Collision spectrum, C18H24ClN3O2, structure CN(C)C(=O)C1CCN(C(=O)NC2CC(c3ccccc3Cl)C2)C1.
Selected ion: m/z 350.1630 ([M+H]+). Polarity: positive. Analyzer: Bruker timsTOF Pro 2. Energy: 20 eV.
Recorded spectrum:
{"moz": [169.0976, 350.1634, 143.1186, 114.0922, 305.1053, 186.1241, 165.0466],
 "int": [1000, 591, 479, 52, 51, 28, 26],
 "assignment": ["C8H13N2O2+", "C18H25ClN3O2+", "C7H15N2O+", "C6H12NO+", "C16H18ClN2O2+", "C8H16N3O2+", "C10H10Cl+"]}
Ion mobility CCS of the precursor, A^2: 188.6
